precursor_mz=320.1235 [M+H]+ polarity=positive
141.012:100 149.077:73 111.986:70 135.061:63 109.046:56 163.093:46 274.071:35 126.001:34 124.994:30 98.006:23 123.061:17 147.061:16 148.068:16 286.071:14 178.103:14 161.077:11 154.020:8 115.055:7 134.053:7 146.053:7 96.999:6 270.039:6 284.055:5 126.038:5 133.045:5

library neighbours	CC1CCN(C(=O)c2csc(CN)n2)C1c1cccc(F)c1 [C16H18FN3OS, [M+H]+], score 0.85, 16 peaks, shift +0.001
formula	C16H18FN3OS
smiles	CC1CC(c2cccc(F)c2)N(C(=O)c2csc(CN)n2)C1
name	1-{4-[2-(3-fluorophenyl)-4-methylpyrrolidine-1-carbonyl]-1,3-thiazol-2-yl}methanamine
instrument	Bruker timsTOF Pro 2
collision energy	40 eV
ccs	171.8
